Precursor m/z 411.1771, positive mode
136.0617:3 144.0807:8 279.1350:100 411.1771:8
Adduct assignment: [M+H]+
Formula: C20H22N6O4
What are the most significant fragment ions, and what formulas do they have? 279.1350 C15H15N6+, 144.0807 C10H10N+, 136.0617 C5H6N5+
Structurally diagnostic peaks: 136.0617 = protonated adenine
Connectivity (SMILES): OCC1OC(n2cnc3c(NCCc4c[nH]c5ccccc45)ncnc32)C(O)C1O
Compound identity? A2AR-agonist-1
Instrument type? Orbitrap ID-X
Which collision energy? 20% (normalized)
